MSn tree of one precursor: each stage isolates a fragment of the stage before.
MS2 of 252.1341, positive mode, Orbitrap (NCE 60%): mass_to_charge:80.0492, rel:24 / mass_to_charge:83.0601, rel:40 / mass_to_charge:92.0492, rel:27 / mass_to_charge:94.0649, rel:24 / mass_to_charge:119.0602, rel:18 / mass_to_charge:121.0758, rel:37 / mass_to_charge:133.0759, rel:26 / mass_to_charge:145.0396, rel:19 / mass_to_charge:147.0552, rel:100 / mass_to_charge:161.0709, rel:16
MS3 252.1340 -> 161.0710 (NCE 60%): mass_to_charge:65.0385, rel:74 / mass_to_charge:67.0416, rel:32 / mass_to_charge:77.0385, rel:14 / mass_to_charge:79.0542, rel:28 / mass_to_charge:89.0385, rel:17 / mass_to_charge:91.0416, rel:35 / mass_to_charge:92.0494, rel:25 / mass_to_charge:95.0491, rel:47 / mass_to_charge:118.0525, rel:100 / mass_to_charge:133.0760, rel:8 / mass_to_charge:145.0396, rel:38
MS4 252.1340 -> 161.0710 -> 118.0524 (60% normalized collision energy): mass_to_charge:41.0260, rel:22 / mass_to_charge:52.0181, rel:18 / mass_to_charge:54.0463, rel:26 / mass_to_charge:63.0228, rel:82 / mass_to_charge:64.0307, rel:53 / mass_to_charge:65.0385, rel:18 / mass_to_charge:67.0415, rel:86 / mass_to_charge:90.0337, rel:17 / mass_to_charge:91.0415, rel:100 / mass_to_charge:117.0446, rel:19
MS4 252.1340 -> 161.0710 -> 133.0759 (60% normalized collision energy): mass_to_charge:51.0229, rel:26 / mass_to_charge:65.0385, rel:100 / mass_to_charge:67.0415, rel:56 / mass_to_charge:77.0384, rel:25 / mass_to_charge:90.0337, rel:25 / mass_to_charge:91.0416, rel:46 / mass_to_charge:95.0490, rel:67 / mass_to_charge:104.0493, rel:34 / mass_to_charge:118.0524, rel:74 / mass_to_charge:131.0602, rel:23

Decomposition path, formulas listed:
C12H18N3O3+ -(C3H9NO2)-> C9H9N2O+ -(C2H3O)-> C7H6N2+
C12H18N3O3+ -(C3H9NO2)-> C9H9N2O+ -(CO)-> C8H9N2+
ADDUCT	[M+H]+
FORMULA	C12H17N3O3
NAME	rac-(2R,3R)-1-ethyl-2-(1-methyl-1H-pyrazol-5-yl)-6-oxopiperidine-3-carboxylic acid
SMILES	CCN1C(=O)CCC(C(=O)O)C1c1ccnn1C
